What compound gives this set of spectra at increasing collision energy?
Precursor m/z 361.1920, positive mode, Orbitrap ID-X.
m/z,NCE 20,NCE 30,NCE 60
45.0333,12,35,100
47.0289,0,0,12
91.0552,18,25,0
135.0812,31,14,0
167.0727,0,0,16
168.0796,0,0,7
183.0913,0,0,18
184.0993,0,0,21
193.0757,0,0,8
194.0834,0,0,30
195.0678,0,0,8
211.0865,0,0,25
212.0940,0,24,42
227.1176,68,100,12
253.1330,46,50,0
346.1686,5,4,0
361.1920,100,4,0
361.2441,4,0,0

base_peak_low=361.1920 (C20H26FN2O3+); base_peak_high=45.0333 (C2H5O+)
{"adduct": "[M+H]+", "fragments": "253.1330 C16H17N2O+, 227.1176 C14H15N2O+, 212.0940 C13H12N2O+, 211.0865 C13H11N2O+, 194.0834 C13H10N2+, 184.0993 C12H12N2+, 183.0913 C12H11N2+, 167.0727 C12H9N+", "formula": "C20H25FN2O3", "class": "Benzenoids > Benzene and substituted derivatives > Styrenes", "smiles": "C(CF)OCCOCCOc1ccc(C=Cc2ccc(NC)cc2)cn1", "name": "Flobetapir"}
